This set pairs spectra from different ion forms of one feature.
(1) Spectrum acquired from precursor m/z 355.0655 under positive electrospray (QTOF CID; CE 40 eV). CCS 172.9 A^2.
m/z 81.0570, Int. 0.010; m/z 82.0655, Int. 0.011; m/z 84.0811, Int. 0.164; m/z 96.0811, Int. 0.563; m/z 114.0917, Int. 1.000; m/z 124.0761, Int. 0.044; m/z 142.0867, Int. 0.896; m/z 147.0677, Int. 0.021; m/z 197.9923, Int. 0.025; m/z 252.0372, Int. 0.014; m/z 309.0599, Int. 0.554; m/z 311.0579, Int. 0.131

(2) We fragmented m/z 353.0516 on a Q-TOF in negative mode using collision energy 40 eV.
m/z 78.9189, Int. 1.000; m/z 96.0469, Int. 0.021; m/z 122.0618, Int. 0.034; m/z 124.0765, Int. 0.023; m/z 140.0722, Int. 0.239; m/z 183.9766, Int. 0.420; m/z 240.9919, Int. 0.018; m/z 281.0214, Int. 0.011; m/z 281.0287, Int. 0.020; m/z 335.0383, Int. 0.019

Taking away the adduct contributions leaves 354.0582 from 355.0655 as [M+H]+, 354.0589 from 353.0516 as [M-H]-.
Elemental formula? C15H19BrN2O3
Which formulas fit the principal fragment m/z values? from the [M-H]- precursor, 183.9766 C7H7BrN-, 140.0722 C7H10NO2-, 122.0618 C7H8NO-, 78.9189 Br-
Assigned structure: Cc1ccc(NC(=O)CN2CCCC2(C)C(=O)O)c(Br)c1
